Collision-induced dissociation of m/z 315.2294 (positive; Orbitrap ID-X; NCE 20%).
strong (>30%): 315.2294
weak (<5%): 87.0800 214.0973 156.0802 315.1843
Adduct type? [M+H]+
Empirical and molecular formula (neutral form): C17H26N6
Ion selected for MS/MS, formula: C17H27N6+
Annotated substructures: piperidine, pyrimidine
Proposed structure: CC(C)Cc1cc(N2CCC(Cc3nncn3C)CC2)ncn1
